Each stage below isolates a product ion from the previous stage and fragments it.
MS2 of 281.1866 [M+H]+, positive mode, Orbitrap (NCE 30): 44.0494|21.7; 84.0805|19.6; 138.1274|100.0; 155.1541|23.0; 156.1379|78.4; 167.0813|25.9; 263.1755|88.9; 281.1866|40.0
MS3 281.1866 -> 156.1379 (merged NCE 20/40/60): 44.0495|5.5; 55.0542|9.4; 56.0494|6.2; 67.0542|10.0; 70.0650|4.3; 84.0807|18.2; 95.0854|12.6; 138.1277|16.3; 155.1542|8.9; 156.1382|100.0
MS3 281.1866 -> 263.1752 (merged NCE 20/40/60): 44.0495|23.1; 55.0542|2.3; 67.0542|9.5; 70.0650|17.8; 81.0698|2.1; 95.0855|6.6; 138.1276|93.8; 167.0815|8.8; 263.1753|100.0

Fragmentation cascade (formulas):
C15H25N2O3+ -(C6H7NO2)-> C9H18NO+
C15H25N2O3+ -(H2O)-> C15H23N2O2+
Q: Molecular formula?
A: C15H24N2O3
Q: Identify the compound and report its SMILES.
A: CC(C)(O)C1CCN(Cc2noc3c2COCC3)CC1
